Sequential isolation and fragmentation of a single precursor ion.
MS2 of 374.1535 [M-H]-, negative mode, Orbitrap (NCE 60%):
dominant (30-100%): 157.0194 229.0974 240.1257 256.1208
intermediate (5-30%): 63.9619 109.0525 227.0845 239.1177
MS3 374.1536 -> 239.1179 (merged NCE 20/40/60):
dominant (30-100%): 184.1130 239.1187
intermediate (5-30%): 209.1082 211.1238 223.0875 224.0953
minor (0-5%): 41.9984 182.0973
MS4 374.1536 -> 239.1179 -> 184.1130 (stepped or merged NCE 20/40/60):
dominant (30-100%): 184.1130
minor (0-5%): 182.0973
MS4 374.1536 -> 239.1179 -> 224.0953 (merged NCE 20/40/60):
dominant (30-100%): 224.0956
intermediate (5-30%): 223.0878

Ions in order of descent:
C19H24N3O3S- -(C4H9NO2S)-> C15H15N2O- -(C2HNO)-> C13H14N-
C19H24N3O3S- -(C4H9NO2S)-> C15H15N2O- -(CH3)-> C14H12N2O-
1. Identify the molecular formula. C19H25N3O3S
2. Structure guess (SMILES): Cc1cccc(NC(=O)c2[nH]c(C)c(S(=O)(=O)N3CCCC3)c2C)c1C
3. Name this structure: N-(2,3-DIMETHYLPHENYL)-3,5-DIMETHYL-4-(PYRROLIDINE-1-SULFONYL)-1H-PYRROLE-2-CARBOXAMIDE
